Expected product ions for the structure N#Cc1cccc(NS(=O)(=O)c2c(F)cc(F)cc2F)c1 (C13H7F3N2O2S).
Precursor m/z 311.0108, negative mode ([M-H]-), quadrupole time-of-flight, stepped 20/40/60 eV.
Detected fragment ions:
over 30%: 207.036, 227.043, 291.005, 311.011 | 5 to 30%: 90.998, 111.005, 131.012, 187.030 | up to 5%: 126.017
Ion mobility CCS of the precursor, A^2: 158.7
